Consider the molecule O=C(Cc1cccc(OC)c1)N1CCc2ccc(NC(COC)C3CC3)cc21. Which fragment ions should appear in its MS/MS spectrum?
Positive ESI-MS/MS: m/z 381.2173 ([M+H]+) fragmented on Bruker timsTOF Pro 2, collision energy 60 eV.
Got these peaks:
{"msms": [[67.054, 0.18, "C5H7+"], [77.039, 0.06, "C6H5+"], [91.054, 0.24, "C7H7+"], [106.065, 0.06, "C7H8N+"], [107.061, 0.06], [118.065, 0.29, "C8H8N+"], [119.073, 0.16, "C8H9N+"], [120.080, 0.05, "C8H10N+"], [121.065, 0.64, "C8H9O+"], [133.076, 0.37, "C8H9N2+"], [134.084, 0.23, "C8H10N2+"], [135.092, 1.00, "C8H11N2+"], [143.061, 0.05, "C9H7N2+"], [147.092, 0.21, "C9H11N2+"], [158.083, 0.05], [159.092, 0.09, "C10H11N2+"]]}
CCS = 200.6
